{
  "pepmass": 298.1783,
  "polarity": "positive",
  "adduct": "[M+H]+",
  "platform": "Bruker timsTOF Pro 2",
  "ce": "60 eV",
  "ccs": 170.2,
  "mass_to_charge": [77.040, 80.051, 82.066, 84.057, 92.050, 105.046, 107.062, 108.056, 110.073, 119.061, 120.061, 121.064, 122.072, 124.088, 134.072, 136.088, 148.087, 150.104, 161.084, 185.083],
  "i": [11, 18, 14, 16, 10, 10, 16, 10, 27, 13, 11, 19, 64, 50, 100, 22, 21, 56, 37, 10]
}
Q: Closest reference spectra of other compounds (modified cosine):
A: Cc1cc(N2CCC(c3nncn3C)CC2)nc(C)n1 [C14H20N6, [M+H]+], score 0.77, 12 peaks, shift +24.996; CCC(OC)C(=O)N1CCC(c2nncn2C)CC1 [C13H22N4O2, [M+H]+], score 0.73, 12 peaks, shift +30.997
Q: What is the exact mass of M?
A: 297.1702
Q: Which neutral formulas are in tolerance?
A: C12H20FN7O (-1.1 ppm), C15H19N7 (+2.8 ppm), C11H25ClFN5O (-7.2 ppm); 20 CHNOPSFCl formulas within 10 ppm
Q: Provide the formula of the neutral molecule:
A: C15H19N7
Q: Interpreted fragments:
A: 150.104 C8H12N3+, 134.072 C7H8N3+, 122.072 C6H8N3+
Q: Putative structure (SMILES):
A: Cc1nnc(N2CCC(c3nncn3C)CC2)c(C#N)c1C
Q: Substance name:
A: 5,6-dimethyl-3-[4-(4-methyl-4H-1,2,4-triazol-3-yl)piperidin-1-yl]pyridazine-4-carbonitrile
